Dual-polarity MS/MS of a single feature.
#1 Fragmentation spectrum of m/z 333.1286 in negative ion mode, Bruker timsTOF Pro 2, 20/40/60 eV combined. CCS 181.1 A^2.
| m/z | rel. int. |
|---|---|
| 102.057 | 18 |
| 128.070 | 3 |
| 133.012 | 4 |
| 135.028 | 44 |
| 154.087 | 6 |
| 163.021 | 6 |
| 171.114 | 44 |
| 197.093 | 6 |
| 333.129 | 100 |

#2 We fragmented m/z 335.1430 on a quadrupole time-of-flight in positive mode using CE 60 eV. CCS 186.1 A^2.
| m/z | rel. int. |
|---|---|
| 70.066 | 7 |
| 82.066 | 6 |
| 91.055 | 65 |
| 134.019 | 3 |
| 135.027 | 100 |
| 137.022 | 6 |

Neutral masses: 334.1359 from 333.1286 as [M-H]-; 334.1357 from 335.1430 as [M+H]+.
What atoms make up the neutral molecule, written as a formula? C17H22N2O3S. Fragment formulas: from the [M+H]+ precursor, 135.027 C8H7S+; 91.055 C7H7+; 82.066 C5H8N+; 70.066 C4H8N+. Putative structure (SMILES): S1CC(C(=O)NC2CC(N(CC)CC(=O)O)C2)c2ccccc21.
